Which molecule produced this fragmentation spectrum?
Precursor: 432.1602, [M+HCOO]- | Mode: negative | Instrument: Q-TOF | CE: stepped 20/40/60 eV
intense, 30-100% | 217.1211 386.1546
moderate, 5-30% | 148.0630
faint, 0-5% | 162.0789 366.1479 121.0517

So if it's [M+HCOO]-, the molecule itself is 432.1602 - 44.9982 = 387.1620 Da.
Taking C18H19F2N7O from the 94 candidates at 10 ppm (+0.2 ppm error, RDBE 12).
Fragment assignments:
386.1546 C18H18F2N7O-, loss of formic acid from the adduct (CH2O2)
217.1211 C10H13N6-, loss of C9H7F2NO3
148.0630 C6H6N5-, loss of C13H14F2N2O3
On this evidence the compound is N-[(2,4-difluorophenyl)methyl]-4-{1-methyl-1H-pyrazolo[3,4-d]pyrimidin-4-yl}piperazine-1-carboxamide (C18H19F2N7O), SMILES Cn1ncc2c(N3CCN(C(=O)NCc4ccc(F)cc4F)CC3)ncnc21.
